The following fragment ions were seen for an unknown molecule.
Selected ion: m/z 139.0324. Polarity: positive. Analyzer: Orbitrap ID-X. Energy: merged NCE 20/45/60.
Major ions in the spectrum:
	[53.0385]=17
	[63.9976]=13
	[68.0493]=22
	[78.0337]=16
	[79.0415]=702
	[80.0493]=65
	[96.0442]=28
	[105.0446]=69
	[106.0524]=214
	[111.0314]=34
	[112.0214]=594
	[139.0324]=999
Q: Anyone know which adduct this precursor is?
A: [M+H]+
Q: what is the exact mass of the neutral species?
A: 138.0252
Q: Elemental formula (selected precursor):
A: C6H7N2S+
Q: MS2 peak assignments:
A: 80.0493 C5H6N+; 79.0415 C5H5N+
Q: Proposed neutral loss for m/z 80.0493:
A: CHNS
Q: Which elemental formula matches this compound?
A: C6H6N2S
Q: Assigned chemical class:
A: Pyridines and derivatives
Q: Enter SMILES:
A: NC(=S)c1ccncc1
Q: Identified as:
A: Thioisonicotinamide
